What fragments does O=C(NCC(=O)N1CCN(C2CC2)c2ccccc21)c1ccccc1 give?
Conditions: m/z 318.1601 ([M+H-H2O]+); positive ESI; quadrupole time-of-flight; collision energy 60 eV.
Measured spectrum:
68.0501; 12.8 C4H6N+
77.0388; 3.9 C6H5+
79.0546; 11.1 C6H7+
80.0499; 6.2 C5H6N+
81.0705; 2.4
82.0655; 9.2 C5H8N+
92.0497; 3.0 C6H6N+
97.0767; 6.5 C5H9N2+
109.0766; 100.0 C6H9N2+
127.0547; 3.9 C10H7+
CCS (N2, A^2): 171.9
